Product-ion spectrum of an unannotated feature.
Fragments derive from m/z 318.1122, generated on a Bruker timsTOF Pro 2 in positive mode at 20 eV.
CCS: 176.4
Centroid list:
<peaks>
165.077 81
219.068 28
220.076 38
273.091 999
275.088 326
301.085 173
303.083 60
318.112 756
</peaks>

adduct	[M+H]+
fragments	301.085 C15H14ClN4O+; 273.091 C14H14ClN4+; 165.077 C7H9N4O+
neutral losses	H3N (ammonia) to 301.085, CH3NO (formamide (or NH3 + CO)) to 273.091
formula	C15H16ClN5O
rdbe	10
name	6-[4-(4-chlorophenyl)piperazin-1-yl]pyrazine-2-carboxamide
smiles	n1c(C(N)=O)cncc1N1CCN(c2ccc(Cl)cc2)CC1
